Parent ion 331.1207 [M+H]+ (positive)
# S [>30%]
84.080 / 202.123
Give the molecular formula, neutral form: C18H19ClN2O2. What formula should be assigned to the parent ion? C18H20ClN2O2+. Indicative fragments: 84.080 = tetrahydropyridinium (piperidine type). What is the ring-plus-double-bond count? 10. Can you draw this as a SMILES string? O=C(Cc1ccccc1)N1CCCC(Oc2ccncc2Cl)C1. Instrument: Orbitrap ID-X. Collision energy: NCE 20.
